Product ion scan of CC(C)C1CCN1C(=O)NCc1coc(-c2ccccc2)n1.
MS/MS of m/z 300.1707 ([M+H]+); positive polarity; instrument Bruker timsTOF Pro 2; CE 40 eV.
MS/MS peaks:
(158.0610 : 293) <C10H8NO+>; (130.0659 : 331) <C9H8N+>; (105.0340 : 42); (103.0546 : 999); (84.0816 : 53) <C5H10N+>; (83.0859 : 34) <C6H11+>; (77.0392 : 28) <C6H5+>
CCS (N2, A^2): 172.7
